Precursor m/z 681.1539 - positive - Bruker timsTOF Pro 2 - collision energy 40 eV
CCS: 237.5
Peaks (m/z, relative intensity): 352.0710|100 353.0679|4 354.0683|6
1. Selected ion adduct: [2M+Na]+
2. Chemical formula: C14H14F3N3OS
